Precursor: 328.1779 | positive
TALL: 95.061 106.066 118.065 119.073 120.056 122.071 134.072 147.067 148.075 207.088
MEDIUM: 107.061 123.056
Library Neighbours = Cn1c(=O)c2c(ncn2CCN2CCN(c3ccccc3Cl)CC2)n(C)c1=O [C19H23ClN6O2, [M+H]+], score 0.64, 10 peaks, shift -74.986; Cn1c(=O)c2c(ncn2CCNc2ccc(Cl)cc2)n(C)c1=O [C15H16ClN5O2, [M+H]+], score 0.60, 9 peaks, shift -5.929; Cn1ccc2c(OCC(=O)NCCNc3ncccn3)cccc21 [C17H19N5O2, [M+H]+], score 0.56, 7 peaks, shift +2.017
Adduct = [M+H]+
Candidate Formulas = C17H21N5O2 (+3.4 ppm), C13H26FNO7 (+4.0 ppm), C14H31ClNO3P (-7.3 ppm), C16H25NO6 (+7.4 ppm), C10H26FN7S2 (+9.5 ppm); 28 CHNOPSFCl formulas within 10 ppm
Formula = C17H21N5O2
Smiles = CCc1ccccc1NCCn1cnc2c1c(=O)n(C)c(=O)n2C
Instrument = Bruker timsTOF Pro 2
Collision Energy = 60 eV
Ccs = 178.7
